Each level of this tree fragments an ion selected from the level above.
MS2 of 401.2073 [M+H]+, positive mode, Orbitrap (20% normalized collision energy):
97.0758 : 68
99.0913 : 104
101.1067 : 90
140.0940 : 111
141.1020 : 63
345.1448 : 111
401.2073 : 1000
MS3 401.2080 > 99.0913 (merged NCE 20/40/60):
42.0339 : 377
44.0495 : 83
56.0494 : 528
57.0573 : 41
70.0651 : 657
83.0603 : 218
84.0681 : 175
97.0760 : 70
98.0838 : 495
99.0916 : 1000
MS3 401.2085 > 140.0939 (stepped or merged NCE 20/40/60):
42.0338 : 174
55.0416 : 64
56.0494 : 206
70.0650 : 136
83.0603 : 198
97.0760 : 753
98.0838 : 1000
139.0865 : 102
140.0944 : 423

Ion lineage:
C22H29N2O5+ -(C17H18O5)-> C5H11N2+
C22H29N2O5+ -(C15H17O4)-> C7H12N2O+
- Best-fit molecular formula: C22H28N2O5
- Predicted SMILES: Cc1cc(=O)oc2c3c(cc(OCC(=O)N4CCN(C)CC4)c12)OC(C)(C)CC3
- Can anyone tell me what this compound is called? 4,8,8-trimethyl-5-[2-(4-methyl-1-piperazinyl)-2-oxoethoxy]-9,10-dihydro-2H,8H-pyrano[2,3-f]chromen-2-one
